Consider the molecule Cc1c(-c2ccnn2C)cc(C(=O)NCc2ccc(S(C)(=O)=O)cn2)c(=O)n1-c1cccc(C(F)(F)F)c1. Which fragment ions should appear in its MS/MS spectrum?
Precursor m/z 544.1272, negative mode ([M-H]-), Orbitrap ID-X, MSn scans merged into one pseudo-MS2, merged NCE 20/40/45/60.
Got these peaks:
78.986 / 0.08 "CH3O2S-", 132.033 / 0.08, 145.077 / 0.08, 160.038 / 0.06, 169.008 / 0.07 "C6H5N2O2S-", 170.015 / 0.14, 184.038 / 0.07, 185.039 / 0.09 "C7H9N2O2S-", 211.018 / 0.29 "C8H7N2O3S-", 244.087 / 0.09, 272.082 / 0.22, 292.088 / 0.36, 311.086 / 0.09, 312.094 / 0.60, 332.100 / 0.63, 544.126 / 1.00 "C25H21F3N5O4S-".
